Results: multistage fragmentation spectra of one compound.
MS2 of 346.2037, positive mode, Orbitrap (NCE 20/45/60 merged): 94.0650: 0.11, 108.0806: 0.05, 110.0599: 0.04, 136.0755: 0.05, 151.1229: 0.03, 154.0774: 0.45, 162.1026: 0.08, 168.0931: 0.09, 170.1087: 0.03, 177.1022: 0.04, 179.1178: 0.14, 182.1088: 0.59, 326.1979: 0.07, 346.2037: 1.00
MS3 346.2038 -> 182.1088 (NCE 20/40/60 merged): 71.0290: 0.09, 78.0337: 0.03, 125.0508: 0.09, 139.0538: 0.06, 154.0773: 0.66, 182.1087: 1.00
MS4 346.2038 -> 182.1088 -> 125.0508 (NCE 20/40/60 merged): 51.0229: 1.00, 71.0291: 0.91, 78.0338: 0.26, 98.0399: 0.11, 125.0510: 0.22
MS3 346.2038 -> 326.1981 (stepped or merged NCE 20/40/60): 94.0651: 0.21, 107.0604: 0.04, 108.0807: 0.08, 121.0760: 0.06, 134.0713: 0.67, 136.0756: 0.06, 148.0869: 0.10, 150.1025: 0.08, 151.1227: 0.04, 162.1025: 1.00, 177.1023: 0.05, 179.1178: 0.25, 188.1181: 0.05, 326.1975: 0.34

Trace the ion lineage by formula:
C18H25FN5O+ -(C9H12N2O)-> C9H13FN3+ -(C3H7N)-> C6H6FN2+
C18H25FN5O+ -(FH)-> C18H24N5O+
1. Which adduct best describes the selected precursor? [M+H]+
2. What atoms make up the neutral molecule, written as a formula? C18H24FN5O
3. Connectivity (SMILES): CCc1ncnc(N2CCCN(Cc3ccn(C)c(=O)c3)CC2)c1F
